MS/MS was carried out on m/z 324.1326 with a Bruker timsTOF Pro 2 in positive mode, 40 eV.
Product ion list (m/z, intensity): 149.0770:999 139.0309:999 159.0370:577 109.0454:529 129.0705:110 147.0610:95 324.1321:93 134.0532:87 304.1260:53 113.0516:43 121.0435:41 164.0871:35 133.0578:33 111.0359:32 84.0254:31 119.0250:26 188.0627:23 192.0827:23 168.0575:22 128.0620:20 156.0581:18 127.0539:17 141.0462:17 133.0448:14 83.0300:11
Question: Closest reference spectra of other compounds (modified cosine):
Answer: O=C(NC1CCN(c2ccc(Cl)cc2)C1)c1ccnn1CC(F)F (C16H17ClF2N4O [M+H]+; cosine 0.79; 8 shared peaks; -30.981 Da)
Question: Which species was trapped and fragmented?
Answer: [M+H]+
Question: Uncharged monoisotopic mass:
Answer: 323.1245
Question: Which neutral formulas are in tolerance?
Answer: C8H18ClF4N7 (+1.5 ppm), C11H22N3O6P (+2.2 ppm), C16H16F3N3O (+2.4 ppm), C8H20F3N5O3S (+4.4 ppm); 42 CHNOPSFCl formulas within 10 ppm
Question: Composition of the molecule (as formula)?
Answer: C16H16F3N3O
Question: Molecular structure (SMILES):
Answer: c1cc(C(=O)N2CCCC2c2cccc(F)c2)n(CC(F)F)n1
